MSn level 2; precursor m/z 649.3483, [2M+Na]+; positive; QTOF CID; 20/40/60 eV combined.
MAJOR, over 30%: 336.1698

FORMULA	C18H23N3O2
